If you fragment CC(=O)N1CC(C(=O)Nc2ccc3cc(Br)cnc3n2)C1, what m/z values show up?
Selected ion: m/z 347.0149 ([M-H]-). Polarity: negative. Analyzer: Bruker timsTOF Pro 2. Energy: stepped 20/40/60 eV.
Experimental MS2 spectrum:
+++ (30-100%): 78.918 [Br-], 221.967 [C8H5BrN3-], 275.977 [C11H7BrN3O-], 347.012 [C14H12BrN4O2-] | ++ (5-30%): 305.004 [C12H10BrN4O-] | + (0-5%): 194.956, 222.953, 287.979 [C12H7BrN3O-]
Ion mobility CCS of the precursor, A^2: 185.9
